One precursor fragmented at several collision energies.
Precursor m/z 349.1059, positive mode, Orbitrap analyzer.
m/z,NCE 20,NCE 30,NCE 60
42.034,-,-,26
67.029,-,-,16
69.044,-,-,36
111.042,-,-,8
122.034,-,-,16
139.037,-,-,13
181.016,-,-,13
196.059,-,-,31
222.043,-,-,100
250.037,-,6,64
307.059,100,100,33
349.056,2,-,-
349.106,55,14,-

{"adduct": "[M+H]+", "fragments": "307.059 C13H12ClN4O3+; 196.059 C7H8N4O3+", "formula": "C16H17ClN4O3", "smiles": "CC(C)n1c(Oc2ccccc2Cl)nc2c1c(=O)n(C)c(=O)n2C"}
